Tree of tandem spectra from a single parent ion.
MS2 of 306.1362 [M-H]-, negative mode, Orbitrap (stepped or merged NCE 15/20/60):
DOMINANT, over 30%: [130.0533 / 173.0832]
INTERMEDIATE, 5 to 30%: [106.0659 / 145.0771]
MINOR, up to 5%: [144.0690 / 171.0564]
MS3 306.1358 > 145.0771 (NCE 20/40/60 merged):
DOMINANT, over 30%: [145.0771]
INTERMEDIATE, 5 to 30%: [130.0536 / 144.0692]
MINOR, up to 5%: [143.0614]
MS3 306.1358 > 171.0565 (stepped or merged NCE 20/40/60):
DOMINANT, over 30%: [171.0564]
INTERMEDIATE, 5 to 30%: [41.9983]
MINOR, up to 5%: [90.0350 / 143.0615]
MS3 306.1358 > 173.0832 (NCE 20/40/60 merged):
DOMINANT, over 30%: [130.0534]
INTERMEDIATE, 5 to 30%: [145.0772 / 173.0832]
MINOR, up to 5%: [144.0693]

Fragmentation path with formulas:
C17H16N5O- -(C8H7NO)-> C9H9N4-
- Best-fit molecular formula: C17H17N5O
- Output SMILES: Cc1cn(-c2ccc(NC(=O)Nc3ccccc3C)cc2)nn1
- What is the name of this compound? DDX3-IN-1
